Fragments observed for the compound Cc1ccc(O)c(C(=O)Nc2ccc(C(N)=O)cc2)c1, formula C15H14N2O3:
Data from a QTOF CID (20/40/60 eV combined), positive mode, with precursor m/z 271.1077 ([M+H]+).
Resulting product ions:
135.045|100 C8H7O2+
120.045|75 C7H6NO+
137.071|68 C7H9N2O+
271.108|37 C15H15N2O3+
77.039|36 C6H5+
94.066|33 C6H8N+
92.050|22 C6H6N+
107.049|21 C7H7O+
228.103|8 C14H14NO2+
79.054|7 C6H7+
65.039|3 C5H5+
Collision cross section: 167.9
